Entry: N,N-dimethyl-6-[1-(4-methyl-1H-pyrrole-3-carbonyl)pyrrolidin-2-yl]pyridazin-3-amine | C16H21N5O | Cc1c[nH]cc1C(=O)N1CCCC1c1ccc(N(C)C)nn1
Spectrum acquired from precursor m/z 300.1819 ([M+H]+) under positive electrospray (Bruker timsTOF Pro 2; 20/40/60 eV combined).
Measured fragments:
mz | 80.051 | 108.045 | 124.088 | 131.061 | 133.078 | 161.095 | 164.119 | 174.103 | 176.119 | 193.146 | 300.183
Abundance | 2.0 | 18.9 | 10.9 | 2.3 | 5.3 | 4.9 | 13.9 | 2.4 | 47.5 | 100.0 | 15.3
annotation | C5H6N+ | C6H6NO+ | C6H10N3+ | C8H7N2+ | C8H9N2+ | - | C9H14N3+ | C10H12N3+ | C10H14N3+ | C10H17N4+ | C16H22N5O+
CCS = 172.8
